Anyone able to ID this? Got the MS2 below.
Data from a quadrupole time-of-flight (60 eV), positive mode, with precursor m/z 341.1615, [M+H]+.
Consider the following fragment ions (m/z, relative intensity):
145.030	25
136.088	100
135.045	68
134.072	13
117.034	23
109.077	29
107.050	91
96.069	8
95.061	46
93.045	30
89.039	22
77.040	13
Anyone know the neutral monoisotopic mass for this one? 340.1535
Proposed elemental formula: C18H20N4O3
What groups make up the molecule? carboxylic acid, amide, aniline nitrogen, benzene ring, piperazine
Inferred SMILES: Cc1nccnc1N1CCN(C(=O)Cc2ccc(C(=O)O)cc2)CC1
